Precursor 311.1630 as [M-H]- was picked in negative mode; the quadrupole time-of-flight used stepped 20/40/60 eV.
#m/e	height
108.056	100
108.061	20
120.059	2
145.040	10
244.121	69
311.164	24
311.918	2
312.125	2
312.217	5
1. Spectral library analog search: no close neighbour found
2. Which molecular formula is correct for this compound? C16H20N6O
3. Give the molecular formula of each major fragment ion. 244.121 C12H14N5O-; 108.056 C5H6N3-
4. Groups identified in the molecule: amide, nitrile, benzene ring
5. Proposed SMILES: CC(C)C(NC(=O)c1ccccc1)c1nnn(CCCC#N)n1
